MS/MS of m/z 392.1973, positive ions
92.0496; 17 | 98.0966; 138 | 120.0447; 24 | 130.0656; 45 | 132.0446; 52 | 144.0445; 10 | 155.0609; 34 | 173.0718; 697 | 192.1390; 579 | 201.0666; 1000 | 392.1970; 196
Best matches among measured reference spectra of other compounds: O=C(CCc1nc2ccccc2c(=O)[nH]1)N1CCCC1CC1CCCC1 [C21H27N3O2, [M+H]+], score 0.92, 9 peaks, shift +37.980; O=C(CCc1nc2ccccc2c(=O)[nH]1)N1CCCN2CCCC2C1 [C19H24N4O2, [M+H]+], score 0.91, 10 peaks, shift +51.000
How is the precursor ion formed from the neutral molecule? [M+H]+
Proposed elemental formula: C23H25N3O3
Tentative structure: O=C(CCc1nc2ccccc2c(=O)[nH]1)N1CCC(COc2ccccc2)CC1
Instrument: Bruker timsTOF Pro 2
CE: 20/40/60 eV combined
CCS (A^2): 200.8
